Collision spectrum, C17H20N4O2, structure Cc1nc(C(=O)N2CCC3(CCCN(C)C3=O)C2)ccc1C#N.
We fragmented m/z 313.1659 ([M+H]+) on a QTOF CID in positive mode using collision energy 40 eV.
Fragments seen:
90.034, Intensität 8 <C6H4N+>
110.097, Intensität 21 <C7H12N+>
112.113, Intensität 12 <C7H14N+>
117.045, Intensität 100 <C7H5N2+>
124.113, Intensität 10 <C8H14N+>
138.092, Intensität 8 <C8H12NO+>
140.107, Intensität 47 <C8H14NO+>
145.040, Intensität 14 <C8H5N2O+>
167.118, Intensität 13 <C9H15N2O+>
170.118, Intensität 6
313.165, Intensität 7 <C17H21N4O2+>
Collision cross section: 172.4
